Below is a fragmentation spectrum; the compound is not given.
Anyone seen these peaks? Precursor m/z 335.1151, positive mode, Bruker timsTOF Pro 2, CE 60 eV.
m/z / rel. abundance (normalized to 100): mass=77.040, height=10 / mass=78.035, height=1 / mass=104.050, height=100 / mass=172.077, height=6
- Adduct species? [M+H]+
- What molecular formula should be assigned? C18H14N4O3
- Which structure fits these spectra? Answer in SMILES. Cc1oc(-c2ccccc2)nc1Cn1c(-c2ccccn2)noc1=O
